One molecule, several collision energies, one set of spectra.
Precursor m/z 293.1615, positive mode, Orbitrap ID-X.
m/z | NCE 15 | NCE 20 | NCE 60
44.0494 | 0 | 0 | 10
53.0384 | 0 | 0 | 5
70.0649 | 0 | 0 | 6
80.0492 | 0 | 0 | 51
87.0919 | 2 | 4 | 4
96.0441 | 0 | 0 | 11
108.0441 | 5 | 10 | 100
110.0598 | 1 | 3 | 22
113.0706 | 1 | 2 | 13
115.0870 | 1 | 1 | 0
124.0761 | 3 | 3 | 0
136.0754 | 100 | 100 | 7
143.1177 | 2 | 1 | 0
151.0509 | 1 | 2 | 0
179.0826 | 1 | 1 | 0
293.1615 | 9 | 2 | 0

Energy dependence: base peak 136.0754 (C8H10NO+) at low CE -> 108.0441 (C6H6NO+) at high CE.
Question: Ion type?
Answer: [M+H]+
Question: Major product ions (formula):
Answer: 136.0754 C8H10NO+; 113.0706 C5H9N2O+; 110.0598 C6H8NO+; 108.0441 C6H6NO+; 96.0441 C5H6NO+; 80.0492 C5H6N+
Question: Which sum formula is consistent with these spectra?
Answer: C14H20N4O3
Question: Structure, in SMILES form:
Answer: CCOc1ncccc1CNC(=O)N1CCNC(=O)C1C
